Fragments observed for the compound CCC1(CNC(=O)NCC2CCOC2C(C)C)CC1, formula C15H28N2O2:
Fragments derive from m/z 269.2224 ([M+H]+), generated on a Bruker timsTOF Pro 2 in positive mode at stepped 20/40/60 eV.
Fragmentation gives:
dominant, 30-100%: 100.1130, 109.1022, 144.1392, 269.2233
intermediate, 5-30%: 67.0549, 81.0703, 83.0860, 126.1289, 127.1129, 143.1189, 155.1190, 170.1186, 187.1449
minor, 0-5%: 71.0498, 79.0547, 85.0396, 239.2138
CCS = 167.9
